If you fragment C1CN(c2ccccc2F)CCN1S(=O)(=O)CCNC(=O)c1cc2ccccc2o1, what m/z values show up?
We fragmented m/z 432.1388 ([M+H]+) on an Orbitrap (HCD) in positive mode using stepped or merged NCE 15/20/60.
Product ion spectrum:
145.028 999
181.113 844
252.032 618
138.071 187
188.071 133
432.138 127
91.054 68
120.081 56
